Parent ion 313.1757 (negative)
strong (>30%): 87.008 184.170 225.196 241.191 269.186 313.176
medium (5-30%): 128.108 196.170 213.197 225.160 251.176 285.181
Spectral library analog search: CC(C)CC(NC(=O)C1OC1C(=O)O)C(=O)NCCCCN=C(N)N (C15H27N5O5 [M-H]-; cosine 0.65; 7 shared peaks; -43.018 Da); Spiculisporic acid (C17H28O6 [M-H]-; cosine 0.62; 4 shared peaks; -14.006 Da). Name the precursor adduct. [M-H]-. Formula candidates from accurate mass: C18H31ClS (-1.7 ppm), C13H28F2N2O2S (-3.1 ppm), C15H26N2O5 (-3.8 ppm); 12 CHNOPSFCl formulas within 5 ppm. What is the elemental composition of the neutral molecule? C15H26N2O5. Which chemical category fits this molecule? Amino acids, peptides, and analogues. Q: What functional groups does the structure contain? carboxylic acid; amide; epoxide. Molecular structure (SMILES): CC(C)CCNC(=O)C(CC(C)C)NC(=O)C1OC1C(=O)O. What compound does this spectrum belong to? e-64c. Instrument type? Orbitrap ID-X. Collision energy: NCE 15%.
